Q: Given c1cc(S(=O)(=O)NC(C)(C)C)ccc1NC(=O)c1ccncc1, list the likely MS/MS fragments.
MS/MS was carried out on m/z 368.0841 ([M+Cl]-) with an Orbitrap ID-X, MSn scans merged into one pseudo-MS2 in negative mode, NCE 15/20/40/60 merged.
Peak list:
>30%: 196.0641 / 332.1074 [C16H18N3O3S-]
5-30%: 78.0349 [C5H4N-] / 92.0506 [C6H6N-] / 117.0221 / 122.0246 / 197.0719 [C12H9N2O-] / 212.0591 / 253.0652 [C11H13N2O3S-]
<5%: 41.9984 [CNO-] / 133.0407 / 134.0248
